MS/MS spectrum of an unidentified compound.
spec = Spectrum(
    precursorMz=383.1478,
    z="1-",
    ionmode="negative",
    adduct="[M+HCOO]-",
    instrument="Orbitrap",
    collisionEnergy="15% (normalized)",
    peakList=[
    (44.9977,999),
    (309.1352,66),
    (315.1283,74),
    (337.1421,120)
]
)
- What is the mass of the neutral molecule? 338.1491
- Calculated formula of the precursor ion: C18H19N6O4-
- Which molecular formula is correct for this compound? C17H18N6O2
- Substructure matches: amide, benzene ring, pyrazole
- Elucidated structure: O=C(Nc1cnn(CC2CCCO2)c1)c1cn(-c2ccccc2)nn1
